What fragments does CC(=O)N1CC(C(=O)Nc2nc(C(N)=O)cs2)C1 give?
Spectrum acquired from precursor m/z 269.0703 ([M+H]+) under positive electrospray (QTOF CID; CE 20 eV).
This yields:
210.034 1000 C8H8N3O2S+, 126.056 117 C6H8NO2+, 144.023 113 C4H6N3OS+, 211.033 82, 252.045 46 C10H10N3O3S+, 126.997 45 C4H3N2OS+, 269.071 42 C10H13N4O3S+, 84.045 36 C4H6NO+
CCS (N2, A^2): 152.2
